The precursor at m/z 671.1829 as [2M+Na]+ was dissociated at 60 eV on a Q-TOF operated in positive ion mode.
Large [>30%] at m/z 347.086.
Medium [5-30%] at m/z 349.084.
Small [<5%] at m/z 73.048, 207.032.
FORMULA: C15H20N2O2S2
PRECURSOR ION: C30H40N4NaO4S4+
